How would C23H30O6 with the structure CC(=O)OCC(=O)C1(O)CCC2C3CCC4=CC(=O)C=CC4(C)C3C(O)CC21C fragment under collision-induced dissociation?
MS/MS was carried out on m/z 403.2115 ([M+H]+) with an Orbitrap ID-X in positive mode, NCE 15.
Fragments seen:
307.1696   100.0 = C21H23O2+, 147.0804   84.9 = C10H11O+, 385.2012   71.8 = C23H29O5+, 289.1590   60.5 = C21H21O+, 325.1802   49.6 = C21H25O3+, 279.1746   36.9 = C20H23O+, 265.1587   26.9 = C19H21O+, 223.1118   23.2 = C16H15O+
